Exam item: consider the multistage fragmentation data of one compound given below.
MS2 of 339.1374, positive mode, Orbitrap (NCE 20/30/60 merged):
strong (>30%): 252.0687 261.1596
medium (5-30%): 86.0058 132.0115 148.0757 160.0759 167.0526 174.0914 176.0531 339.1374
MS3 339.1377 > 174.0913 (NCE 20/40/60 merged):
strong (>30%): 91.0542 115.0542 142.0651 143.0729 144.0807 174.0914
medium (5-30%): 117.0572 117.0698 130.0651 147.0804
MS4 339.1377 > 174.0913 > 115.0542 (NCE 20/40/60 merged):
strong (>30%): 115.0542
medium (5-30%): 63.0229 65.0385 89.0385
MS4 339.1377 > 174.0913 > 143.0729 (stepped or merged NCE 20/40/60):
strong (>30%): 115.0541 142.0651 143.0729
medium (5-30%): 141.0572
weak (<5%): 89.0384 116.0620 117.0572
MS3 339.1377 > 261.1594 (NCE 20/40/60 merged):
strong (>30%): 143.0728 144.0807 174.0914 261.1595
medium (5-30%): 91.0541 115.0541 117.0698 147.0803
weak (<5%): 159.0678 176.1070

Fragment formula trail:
C16H23N2O4S+ -(C5H11NO3S)-> C11H12NO+ -(C2H5NO)-> C9H7+
C16H23N2O4S+ -(C5H11NO3S)-> C11H12NO+ -(CH3O)-> C10H9N+
C16H23N2O4S+ -(CH2O2S)-> C15H21N2O2+
Q: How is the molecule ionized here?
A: [M+H]+
Q: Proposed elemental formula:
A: C16H22N2O4S
Q: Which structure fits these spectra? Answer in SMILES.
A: COc1ccc(C2NC(C(=O)O)CS2)cc1CN1CCOCC1
